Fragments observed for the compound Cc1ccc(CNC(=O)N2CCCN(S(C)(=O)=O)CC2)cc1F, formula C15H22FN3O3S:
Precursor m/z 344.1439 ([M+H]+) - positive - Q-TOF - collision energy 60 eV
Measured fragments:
dominant (30-100%)	123.0612 [C8H8F+] 101.1081 [C5H13N2+] 99.0924 [C5H11N2+]
intermediate (5-30%)	179.0859 127.0873 [C6H11N2O+] 122.0278 [C3H8NO2S+] 103.0548 [C8H7+] 99.0559 [C4H7N2O+] 85.0770 [C4H9N2+] 77.0394 70.0661 [C4H8N+] 68.0504 [C4H6N+]
minor (0-5%)	151.0544 108.0121 [C2H6NO2S+]
Ion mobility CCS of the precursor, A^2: 173.6
